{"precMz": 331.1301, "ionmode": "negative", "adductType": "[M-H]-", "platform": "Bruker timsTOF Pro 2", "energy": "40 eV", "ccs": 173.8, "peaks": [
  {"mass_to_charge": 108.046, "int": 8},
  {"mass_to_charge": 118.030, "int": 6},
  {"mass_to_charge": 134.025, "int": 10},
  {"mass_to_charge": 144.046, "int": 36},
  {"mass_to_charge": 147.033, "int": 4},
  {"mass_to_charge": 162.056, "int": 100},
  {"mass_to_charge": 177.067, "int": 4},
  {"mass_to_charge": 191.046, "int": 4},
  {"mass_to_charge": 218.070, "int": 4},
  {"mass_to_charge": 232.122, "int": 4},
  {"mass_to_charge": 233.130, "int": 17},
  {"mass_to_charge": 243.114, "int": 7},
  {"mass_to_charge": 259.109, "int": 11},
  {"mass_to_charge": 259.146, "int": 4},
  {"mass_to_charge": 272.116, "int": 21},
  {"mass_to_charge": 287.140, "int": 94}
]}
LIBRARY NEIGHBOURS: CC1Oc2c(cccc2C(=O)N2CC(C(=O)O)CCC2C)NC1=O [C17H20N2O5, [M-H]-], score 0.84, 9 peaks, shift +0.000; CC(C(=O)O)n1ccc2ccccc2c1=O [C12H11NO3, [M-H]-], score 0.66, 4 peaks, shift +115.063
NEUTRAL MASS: 332.1372
FORMULA: C17H20N2O5
SMILES: CC1Oc2c(cccc2C(=O)N2CCCC(C)(C(=O)O)C2)NC1=O
